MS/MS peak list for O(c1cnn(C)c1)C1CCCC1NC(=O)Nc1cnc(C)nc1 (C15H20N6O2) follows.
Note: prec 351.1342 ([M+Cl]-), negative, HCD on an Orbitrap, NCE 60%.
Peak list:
81.045	108	C4H5N2-
97.040	78	C4H5N2O-
108.056	999	C5H6N3-
